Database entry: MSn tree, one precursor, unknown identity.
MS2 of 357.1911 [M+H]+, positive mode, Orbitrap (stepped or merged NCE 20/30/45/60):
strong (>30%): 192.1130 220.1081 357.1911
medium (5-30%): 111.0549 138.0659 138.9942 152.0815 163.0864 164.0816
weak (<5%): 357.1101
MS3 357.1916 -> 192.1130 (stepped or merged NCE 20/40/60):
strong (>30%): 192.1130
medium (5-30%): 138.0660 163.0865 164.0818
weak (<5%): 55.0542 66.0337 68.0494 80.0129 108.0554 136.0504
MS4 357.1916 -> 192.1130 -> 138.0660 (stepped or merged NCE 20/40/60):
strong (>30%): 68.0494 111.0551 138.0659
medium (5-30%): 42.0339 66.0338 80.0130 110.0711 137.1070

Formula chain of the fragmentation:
C19H25N4O3+ -(C9H11NO2)-> C10H14N3O+ -(C4H6)-> C6H8N3O+
Q: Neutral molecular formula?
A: C19H24N4O3
Q: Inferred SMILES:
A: COc1ccc(C)cc1NC(=O)C1CCCN(c2ccc(=O)n(C)n2)C1
